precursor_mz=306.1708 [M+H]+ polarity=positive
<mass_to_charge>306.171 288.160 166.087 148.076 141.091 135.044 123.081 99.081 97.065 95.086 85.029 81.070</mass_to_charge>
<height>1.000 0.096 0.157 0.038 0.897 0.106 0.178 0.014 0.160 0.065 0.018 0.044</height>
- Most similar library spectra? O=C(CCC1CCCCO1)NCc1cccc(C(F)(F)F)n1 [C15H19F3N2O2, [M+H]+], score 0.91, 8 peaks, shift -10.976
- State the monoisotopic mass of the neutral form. 305.1627
- Formula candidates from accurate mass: C10H20F5N5 (-1.2 ppm), C17H23NO4 (+2.7 ppm), C18H24FNS (+7.1 ppm), C17H24ClN3 (-7.7 ppm), C8H22F3N7S (+8.4 ppm); 18 CHNOPSFCl formulas within 10 ppm
- Which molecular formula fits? C17H23NO4
- Rings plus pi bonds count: 7
- Groups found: carboxylic acid, amide, benzene ring
- Proposed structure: O=C(CCC1CCCCO1)N(C)Cc1ccc(C(=O)O)cc1
- Instrument: Bruker timsTOF Pro 2
- Collision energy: 20 eV
- Collision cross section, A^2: 177.6
